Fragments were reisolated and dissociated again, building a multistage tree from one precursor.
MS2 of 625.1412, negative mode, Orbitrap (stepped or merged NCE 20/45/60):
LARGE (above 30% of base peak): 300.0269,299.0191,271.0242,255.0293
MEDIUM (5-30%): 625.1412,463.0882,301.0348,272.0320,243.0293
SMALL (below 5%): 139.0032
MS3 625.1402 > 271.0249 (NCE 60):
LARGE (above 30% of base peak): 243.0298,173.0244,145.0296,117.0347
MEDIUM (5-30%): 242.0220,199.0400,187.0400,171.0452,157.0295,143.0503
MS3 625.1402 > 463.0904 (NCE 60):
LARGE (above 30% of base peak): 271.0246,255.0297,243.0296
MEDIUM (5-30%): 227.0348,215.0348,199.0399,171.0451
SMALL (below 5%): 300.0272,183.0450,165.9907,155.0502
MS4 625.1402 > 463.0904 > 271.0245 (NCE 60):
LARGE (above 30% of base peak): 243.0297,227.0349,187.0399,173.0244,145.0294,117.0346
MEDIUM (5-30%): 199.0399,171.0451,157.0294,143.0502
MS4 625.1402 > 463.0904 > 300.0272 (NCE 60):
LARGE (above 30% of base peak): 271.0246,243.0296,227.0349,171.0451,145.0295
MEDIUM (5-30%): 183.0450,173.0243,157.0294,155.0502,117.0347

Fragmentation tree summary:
C27H29O17- -(C13H22O11)-> C14H7O6-
C27H29O17- -(C6H10O5)-> C21H19O12- -(C7H12O6)-> C14H7O6-
C27H29O17- -(C6H10O5)-> C21H19O12- -(C6H11O5)-> C15H8O7-
Note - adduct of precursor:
[M-H]-
What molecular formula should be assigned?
C27H30O17
What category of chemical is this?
Phenylpropanoids and polyketides > Flavonoids
What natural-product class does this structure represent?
Shikimates and Phenylpropanoids > Flavonoids
Molecular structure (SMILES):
O=c1c(OC2OC(CO)C(O)C(O)C2O)c(-c2ccc(O)cc2)oc2c(OC3OC(CO)C(O)C(O)C3O)c(O)cc(O)c12
Record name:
Linocinamarin
